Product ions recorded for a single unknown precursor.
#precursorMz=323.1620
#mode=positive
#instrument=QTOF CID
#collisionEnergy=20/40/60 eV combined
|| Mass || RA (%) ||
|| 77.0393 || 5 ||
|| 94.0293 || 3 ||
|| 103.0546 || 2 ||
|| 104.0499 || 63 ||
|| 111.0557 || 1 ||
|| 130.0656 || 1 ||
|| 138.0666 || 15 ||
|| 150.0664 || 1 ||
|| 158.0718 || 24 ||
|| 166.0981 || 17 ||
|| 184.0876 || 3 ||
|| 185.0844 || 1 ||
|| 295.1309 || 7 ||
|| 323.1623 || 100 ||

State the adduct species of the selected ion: [M+H]+
Anyone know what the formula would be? C17H18N6O
Tentative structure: CCOc1cc(N2CCn3c(nnc3-c3ccccc3)C2)ncn1
What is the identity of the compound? 4-ethoxy-6-{3-phenyl-5H,6H,7H,8H-[1,2,4]triazolo[4,3-a]pyrazin-7-yl}pyrimidine
